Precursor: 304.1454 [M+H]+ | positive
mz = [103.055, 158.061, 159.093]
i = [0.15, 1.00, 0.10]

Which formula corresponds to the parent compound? C19H17N3O
Fragment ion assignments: 159.093 C10H11N2+, 158.061 C10H8NO+, 103.055 C8H7+
Loss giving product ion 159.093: C9H7NO
SMILES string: CN(Cc1ccc(C#N)cc1)Cc1ncc(-c2ccccc2)o1
Instrument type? Bruker timsTOF Pro 2
Which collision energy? 20 eV
CCS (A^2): 181.2
